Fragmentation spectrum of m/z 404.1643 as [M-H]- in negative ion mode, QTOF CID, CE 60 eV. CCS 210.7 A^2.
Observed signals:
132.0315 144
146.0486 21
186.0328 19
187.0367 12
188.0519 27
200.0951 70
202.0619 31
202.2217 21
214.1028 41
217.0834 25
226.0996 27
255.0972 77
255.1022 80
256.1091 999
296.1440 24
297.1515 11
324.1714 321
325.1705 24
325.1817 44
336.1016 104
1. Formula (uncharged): C20H27N3O4S
2. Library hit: 1-cyclopentyl-5-(4-methanesulfonylazepane-1-carbonyl)-2,3-dihydro-1H-1,3-benzodiazol-2-one
3. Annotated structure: CS(=O)(=O)C1CCCN(C(=O)c2ccc3c(c2)[nH]c(=O)n3C2CCCC2)CC1
